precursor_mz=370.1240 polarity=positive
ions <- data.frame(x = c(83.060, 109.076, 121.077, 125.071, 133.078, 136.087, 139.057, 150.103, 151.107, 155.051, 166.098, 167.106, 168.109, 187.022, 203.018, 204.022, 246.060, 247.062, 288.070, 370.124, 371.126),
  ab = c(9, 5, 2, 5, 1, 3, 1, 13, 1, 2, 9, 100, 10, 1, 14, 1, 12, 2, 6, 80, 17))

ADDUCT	[M+H]+
CANDIDATE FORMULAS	C16H20FN3O4S (+2.4 ppm), C13H25Cl2N5OS (+2.8 ppm), C14H24ClNO8 (-6.3 ppm), C15H28ClNO3S2 (-8.6 ppm), C12H22F2N5O2PS (-8.8 ppm); 102 CHNOPSFCl formulas within 10 ppm
FORMULA	C16H20FN3O4S
SMILES	c1(C2CN(S(=O)(=O)c3ccc(OC)c(F)c3C)CCO2)cnn(C)c1
INSTRUMENT	Bruker timsTOF Pro 2
COLLISION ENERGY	20 eV
CCS	184.0
